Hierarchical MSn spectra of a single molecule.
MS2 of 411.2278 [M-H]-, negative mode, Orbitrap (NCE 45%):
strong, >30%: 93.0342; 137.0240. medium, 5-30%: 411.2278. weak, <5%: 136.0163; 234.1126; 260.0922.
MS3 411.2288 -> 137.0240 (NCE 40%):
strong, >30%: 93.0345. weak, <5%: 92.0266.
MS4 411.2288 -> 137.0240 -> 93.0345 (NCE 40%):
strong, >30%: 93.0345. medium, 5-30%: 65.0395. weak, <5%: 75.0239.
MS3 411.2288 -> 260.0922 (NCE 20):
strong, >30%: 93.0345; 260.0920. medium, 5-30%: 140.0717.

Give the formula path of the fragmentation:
C24H31N2O4- -(C17H26N2O)-> C7H5O3- -(CO2)-> C6H5O-
C24H31N2O4- -(C10H17N)-> C14H14NO4-
{"formula": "C24H32N2O4", "class": "Benzene and substituted derivatives / Benzoic acids and derivatives", "name": "trans-AUCB", "smiles": "O=C(NC1CCC(Oc2ccc(C(=O)O)cc2)CC1)NC12CC3CC(CC(C3)C1)C2"}
